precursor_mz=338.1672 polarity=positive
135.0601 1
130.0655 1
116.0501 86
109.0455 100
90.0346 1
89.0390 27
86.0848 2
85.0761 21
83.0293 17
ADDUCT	[M+H]+
FORMULA	C20H20FN3O
FRAGMENTS	109.0455 C7H6F+; 89.0390 C7H5+; 85.0761 C4H9N2+
SMILES	N#Cc1ccc(CN2CCN(C(=O)Cc3cccc(F)c3)CC2)cc1
INSTRUMENT	Bruker timsTOF Pro 2
COLLISION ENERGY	60 eV
CCS	184.3
